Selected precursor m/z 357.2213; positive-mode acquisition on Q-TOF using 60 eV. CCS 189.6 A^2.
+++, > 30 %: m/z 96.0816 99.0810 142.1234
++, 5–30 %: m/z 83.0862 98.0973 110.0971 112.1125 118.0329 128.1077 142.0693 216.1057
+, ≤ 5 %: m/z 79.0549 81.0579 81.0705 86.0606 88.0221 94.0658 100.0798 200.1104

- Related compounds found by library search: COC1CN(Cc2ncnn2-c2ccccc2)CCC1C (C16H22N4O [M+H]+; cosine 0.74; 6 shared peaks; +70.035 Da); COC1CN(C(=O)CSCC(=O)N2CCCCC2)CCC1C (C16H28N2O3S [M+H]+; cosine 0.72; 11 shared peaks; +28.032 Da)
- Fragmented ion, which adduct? [M+H]+
- Neutral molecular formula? C18H32N2O3S
- Any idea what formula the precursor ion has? C18H33N2O3S+
- Rings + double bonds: 4
- Identify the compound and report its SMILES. COC1CN(C(=O)CSCC(=O)N(C)C2CCCCC2)CCC1C
